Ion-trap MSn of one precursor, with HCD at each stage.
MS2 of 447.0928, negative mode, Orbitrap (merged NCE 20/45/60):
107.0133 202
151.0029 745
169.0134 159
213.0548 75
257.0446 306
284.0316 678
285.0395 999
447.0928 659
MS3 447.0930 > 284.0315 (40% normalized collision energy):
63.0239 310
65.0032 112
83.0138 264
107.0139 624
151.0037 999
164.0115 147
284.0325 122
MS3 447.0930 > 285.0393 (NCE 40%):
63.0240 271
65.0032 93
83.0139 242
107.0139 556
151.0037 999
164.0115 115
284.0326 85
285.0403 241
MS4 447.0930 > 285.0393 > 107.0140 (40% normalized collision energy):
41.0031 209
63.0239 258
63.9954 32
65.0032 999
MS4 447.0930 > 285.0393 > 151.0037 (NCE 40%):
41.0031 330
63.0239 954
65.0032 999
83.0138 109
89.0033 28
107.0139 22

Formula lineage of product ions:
C21H19O11- -(C6H11O5)-> C15H8O6-
C21H19O11- -(C6H10O5)-> C15H9O6- -(C9H6O4)-> C6H3O2-
{"adduct": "[M-H]-", "formula": "C21H20O11", "np_class": "Shikimates and Phenylpropanoids / Flavonoids / Flavonols", "smiles": "O=c1c(O)c(-c2ccc(O)cc2)oc2cc(OC3OC(CO)C(O)C(O)C3O)cc(O)c12", "reported_from": "Sedum sarmentosum, Maclura pomifera, Maclura cochinchinensis, Wisteria floribunda, among others"}
